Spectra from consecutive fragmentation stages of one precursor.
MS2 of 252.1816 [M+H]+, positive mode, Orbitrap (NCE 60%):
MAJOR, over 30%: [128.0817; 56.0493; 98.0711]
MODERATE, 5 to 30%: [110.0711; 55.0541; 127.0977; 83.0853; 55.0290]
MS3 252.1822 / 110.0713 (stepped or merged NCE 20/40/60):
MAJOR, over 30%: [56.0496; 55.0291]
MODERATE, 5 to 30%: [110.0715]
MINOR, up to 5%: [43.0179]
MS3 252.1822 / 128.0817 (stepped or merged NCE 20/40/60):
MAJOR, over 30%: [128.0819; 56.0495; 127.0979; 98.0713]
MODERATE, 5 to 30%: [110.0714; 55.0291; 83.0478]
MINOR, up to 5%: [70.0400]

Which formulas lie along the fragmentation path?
C12H22N5O+, minus C7H14N2O gives C5H8N3+
Which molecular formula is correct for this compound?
C12H21N5O
Structure, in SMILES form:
CCc1n[nH]c(CNC(=O)NC2(C)CCCC2)n1
